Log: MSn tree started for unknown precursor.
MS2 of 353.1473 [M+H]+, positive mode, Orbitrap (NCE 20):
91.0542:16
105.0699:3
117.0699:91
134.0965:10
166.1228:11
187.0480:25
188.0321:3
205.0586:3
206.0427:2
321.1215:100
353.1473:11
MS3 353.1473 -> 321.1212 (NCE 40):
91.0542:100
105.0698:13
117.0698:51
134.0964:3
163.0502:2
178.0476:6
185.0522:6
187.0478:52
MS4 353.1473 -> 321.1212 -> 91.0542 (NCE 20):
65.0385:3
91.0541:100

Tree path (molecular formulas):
C18H20F3N2O2+ -(CH4O)-> C17H16F3N2O+ -(C10H9F3N2O)-> C7H7+
Based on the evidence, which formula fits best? C18H19F3N2O2. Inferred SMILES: COCC(Cc1ccccc1)NC(=O)Cc1cccc(C(F)(F)F)n1.
